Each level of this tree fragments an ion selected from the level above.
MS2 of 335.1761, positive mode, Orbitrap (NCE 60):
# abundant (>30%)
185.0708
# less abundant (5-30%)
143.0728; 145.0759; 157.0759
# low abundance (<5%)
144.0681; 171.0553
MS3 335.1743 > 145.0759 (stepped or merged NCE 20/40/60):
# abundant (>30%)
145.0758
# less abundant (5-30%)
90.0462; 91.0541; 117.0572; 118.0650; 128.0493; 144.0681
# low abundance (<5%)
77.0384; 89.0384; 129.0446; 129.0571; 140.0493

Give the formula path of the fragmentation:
C21H23N2O2+ -(C12H14O2)-> C9H9N2+
- What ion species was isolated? [M+H]+
- Top-ranked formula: C21H22N2O2
- Best-matching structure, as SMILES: CC(C)(C)c1ccc(OCC(=O)Nc2cccc3ncccc23)cc1
